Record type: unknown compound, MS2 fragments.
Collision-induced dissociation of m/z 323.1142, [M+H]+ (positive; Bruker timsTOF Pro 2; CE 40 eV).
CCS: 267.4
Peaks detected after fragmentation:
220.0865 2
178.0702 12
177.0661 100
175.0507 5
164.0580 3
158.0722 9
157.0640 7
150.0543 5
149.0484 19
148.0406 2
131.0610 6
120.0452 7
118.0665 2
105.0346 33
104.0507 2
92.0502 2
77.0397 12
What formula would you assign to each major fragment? 177.0661 C9H9N2O2+, 158.0722 C9H8N3+, 77.0397 C6H5+. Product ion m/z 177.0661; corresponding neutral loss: C8H6N2O. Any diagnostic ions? 77.0397 = phenyl. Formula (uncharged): C17H14N4O3. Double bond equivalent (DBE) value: 13. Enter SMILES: Cn1c(=O)oc2ccc(NCc3noc(-c4ccccc4)n3)cc21.
